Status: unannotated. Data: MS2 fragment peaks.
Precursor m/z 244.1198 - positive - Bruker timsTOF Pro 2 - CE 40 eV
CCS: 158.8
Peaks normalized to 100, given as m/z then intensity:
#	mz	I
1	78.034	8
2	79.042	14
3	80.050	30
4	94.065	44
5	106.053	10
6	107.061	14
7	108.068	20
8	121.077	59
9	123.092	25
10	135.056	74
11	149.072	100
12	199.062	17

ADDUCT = [M+H]+
FORMULA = C12H13N5O
SMILES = CN(C)c1ccc(C(=O)Nc2cnccn2)cn1
